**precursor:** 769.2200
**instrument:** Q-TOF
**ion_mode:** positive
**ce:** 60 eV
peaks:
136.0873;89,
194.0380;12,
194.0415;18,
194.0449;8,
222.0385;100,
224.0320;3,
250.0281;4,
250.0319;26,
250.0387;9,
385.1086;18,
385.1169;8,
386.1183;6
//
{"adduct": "[2M+H]+", "neutral_mass": "384.1056", "formula": "C19H17FN4O2S", "smiles": "Cc1sc(=O)n(CC(=O)Nc2ccc(C3CC3)nn2)c1-c1ccc(F)cc1", "name": "N-(6-cyclopropylpyridazin-3-yl)-2-[4-(4-fluorophenyl)-5-methyl-2-oxo-2,3-dihydro-1,3-thiazol-3-yl]acetamide"}
